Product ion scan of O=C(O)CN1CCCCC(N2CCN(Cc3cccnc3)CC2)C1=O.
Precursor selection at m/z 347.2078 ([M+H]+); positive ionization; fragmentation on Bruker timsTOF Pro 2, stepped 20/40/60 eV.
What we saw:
347.209:999[C18H27N4O3+] 254.151:167[C12H20N3O3+] 151.124:22[C9H15N2+] 142.087:388[C7H12NO2+] 125.107:20[C7H13N2+] 98.097:55[C6H12N+] 97.077:40[C5H9N2+] 96.082:40[C6H10N+] 94.066:70[C6H8N+] 92.050:45[C6H6N+] 84.069:34[C4H8N2+]
Ion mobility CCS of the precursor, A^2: 172.9
